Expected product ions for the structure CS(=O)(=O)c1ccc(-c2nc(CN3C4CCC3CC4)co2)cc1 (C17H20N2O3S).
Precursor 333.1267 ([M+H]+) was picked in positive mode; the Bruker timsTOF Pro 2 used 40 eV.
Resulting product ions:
78.985;6 "CH3O2S+",81.070;5 "C6H9+",129.058;20 "C9H7N+",130.065;100 "C9H8N+",208.043;22 "C10H10NO2S+",236.038;24 "C11H10NO3S+",333.127;5 "C17H21N2O3S+"
CCS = 187.9
